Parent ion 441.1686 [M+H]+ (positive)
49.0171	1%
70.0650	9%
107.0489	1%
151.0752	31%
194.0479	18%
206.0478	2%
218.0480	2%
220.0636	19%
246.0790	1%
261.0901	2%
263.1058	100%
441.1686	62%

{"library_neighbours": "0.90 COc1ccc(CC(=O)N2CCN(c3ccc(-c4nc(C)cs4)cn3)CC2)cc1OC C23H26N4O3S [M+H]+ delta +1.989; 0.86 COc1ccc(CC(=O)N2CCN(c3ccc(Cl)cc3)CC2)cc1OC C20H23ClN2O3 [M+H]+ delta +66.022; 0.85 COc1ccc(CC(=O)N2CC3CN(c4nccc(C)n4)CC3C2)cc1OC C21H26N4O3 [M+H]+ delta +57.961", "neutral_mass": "440.1615", "formula": "C23H25ClN4O3", "fragments": "263.1058 C13H16ClN4+, 220.0636 C11H11ClN3+, 151.0752 C9H11O2+", "groups": "amide, methoxy, benzene ring, piperazine, imidazole, aryl chloride", "smiles": "COc1ccc(CC(=O)N2CCN(c3nccn3-c3cccc(Cl)c3)CC2)cc1OC", "instrument": "Orbitrap ID-X", "collision_energy": "NCE 20/30/45/60 merged"}
